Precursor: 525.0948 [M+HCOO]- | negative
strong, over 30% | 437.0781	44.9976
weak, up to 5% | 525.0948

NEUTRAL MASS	480.0960
FORMULA	C20H24N4O4S3
FRAGMENTS	437.0781 C18H21N4O3S3-
GROUPS	amide; sulfonamide; piperidine; thiophene
SMILES	Cc1nc(-c2cc(S(=O)(=O)N3CCC(C(=O)NCCc4cccs4)CC3)c(C)s2)no1
INSTRUMENT	Orbitrap ID-X
COLLISION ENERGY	15% (normalized)
